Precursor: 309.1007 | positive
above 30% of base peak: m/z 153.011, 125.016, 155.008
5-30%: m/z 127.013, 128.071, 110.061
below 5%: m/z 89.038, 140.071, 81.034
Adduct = [M+H]+
Neutral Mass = 308.0928
Candidate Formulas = C15H17ClN2O3 (+2.1 ppm), C13H13F5N2O (-4.5 ppm), C9H17F4N2O3P (+6.9 ppm), C8H14ClFN8O2 (+7.1 ppm); 55 CHNOPSFCl formulas within 10 ppm
Formula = C15H17ClN2O3
Fragments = 153.011 C8H6ClO+, 128.071 C6H10NO2+, 125.016 C7H6Cl+
Smiles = Cc1ccc(C(=O)N2CC3(CC(O)CNC3=O)C2)cc1Cl
Instrument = Bruker timsTOF Pro 2
Collision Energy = 40 eV
Ccs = 171.1
